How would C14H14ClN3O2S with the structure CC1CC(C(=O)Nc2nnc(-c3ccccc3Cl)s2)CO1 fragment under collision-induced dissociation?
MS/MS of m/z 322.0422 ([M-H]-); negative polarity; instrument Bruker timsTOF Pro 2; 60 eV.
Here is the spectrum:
pic 81.035 intensité 9
pic 99.045 intensité 12
pic 109.041 intensité 7
pic 153.068 intensité 100
